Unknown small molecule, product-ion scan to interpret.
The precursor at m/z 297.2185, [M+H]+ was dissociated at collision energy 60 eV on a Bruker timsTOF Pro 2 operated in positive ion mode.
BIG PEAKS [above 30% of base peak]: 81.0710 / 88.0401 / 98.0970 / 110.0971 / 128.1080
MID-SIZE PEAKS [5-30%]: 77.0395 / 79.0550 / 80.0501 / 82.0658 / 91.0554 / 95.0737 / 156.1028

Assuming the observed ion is [M+H]+, M is 297.2185 - 1.0073 = 296.2112 Da.
11 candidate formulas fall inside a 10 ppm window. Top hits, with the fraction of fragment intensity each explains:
C16H28N2O3 +4.2 ppm, 100%
C14H25FN6 -4.2 ppm, 63%
C10H29N6O2P +7.6 ppm, 45%
C9H25FN8O2 +9.4 ppm, 45%
Evidence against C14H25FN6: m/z 128.1080 is matched only by C7H14NO+ from C16H28N2O3.
Top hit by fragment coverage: C16H28N2O3 [+4.2 ppm, RDBE 4]
Fragment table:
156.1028 C8H14NO2+, loss of C8H15NO
128.1080 C7H14NO+, loss of C9H15NO2
110.0971 C7H12N+, loss of C9H17NO3
98.0970 C6H12N+, loss of C10H17NO3
95.0737 C6H9N+, loss of C10H20NO3
88.0401 C3H6NO2+, loss of C13H23NO
82.0658 C5H8N+, loss of C11H21NO3
81.0710 C6H9+, loss of C10H20N2O3
79.0550 C6H7+, loss of C10H22N2O3
Name: rac-(2R,6R)-1-{[(cyclohexylmethyl)carbamoyl]methyl}-6-methylpiperidine-2-carboxylic acid; Formula: C16H28N2O3; SMILES: CC1CCCC(C(=O)O)N1CC(=O)NCC1CCCCC1
